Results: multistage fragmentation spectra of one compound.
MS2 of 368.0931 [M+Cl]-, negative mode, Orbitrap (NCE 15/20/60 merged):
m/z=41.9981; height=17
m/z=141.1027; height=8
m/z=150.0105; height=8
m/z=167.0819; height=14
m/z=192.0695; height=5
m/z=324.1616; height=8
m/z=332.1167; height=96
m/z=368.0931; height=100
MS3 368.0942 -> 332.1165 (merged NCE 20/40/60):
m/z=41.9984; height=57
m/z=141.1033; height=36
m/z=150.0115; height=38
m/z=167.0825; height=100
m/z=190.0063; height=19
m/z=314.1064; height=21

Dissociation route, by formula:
C17H20Cl2N3O2- -(ClH)-> C17H19ClN3O2-
Formula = C17H20ClN3O2
Smiles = NC(=O)C1(NC(=O)Cn2ccc3ccc(Cl)cc32)CCCCC1
